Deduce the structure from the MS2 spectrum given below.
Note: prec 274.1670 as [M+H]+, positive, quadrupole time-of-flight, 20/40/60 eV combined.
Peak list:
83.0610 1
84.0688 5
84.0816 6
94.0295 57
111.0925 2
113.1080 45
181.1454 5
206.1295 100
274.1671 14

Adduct [M+H]+ -> M = 274.1670 - 1.0073 = 273.1597 Da
Considering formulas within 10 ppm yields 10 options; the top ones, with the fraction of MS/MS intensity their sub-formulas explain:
C11H20FN5O2 -1.4 ppm, 55%
C14H19N5O +2.8 ppm, 100%
C12H24N3O2P -3.3 ppm, 55%
C11H23N5OS -9.5 ppm, 55%
Scoring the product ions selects C14H19N5O (mass error +2.8 ppm, RDBE 8).
Fragment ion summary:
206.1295 C11H16N3O+, loss of C3H4N2
181.1454 C9H17N4+, loss of C5H3NO
113.1080 C6H13N2+, loss of C8H7N3O
94.0295 C5H4NO+, loss of C9H16N4
84.0816 C5H10N+, loss of C9H10N4O
84.0688 C4H8N2+, loss of C10H12N3O
Bond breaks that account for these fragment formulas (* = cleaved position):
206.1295 *C1CN(C(=O)c2cc[nH]c2)CCN1CC
181.1454 *N1CCN(CC)C(c2ncc[nH]2)C1
113.1080 *C1CN(*)CCN1CC
94.0295 *C(=O)c1cc[nH]c1
The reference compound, CCN1CCN(C(=O)c2cc[nH]c2)CC1c1ncc[nH]1, has the formula C14H19N5O.
